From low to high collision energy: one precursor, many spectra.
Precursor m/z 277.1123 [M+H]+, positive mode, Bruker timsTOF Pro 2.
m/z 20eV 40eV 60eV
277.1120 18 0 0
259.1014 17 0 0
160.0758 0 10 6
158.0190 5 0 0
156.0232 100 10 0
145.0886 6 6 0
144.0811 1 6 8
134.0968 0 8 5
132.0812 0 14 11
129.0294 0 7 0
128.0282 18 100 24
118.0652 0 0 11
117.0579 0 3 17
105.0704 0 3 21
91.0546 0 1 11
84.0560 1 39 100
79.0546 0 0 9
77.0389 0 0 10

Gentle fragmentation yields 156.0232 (C5H6N3OS+) as the main ion, while stronger fragmentation makes 84.0560 (C3H6N3+) the main ion.
fragments	259.1014 C13H15N4S+; 160.0758 C10H10NO+; 156.0232 C5H6N3OS+; 132.0812 C9H10N+; 128.0282 C4H6N3S+; 118.0652 C8H8N+; 117.0579 C8H7N+; 105.0704 C8H9+
formula	C13H16N4OS
smiles	Cc1cccc(NC(=O)CSc2ncnn2C)c1C
